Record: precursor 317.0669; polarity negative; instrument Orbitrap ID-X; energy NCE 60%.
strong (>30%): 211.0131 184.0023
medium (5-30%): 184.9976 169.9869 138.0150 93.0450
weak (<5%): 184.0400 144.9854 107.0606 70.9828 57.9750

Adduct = [M-H]-
Formula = C15H12F2N4S
Smiles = Fc1cc(F)c2nc(NC3CN(c4ccccn4)C3)sc2c1
Name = 4,6-difluoro-N-[1-(pyridin-2-yl)azetidin-3-yl]-1,3-benzothiazol-2-amine
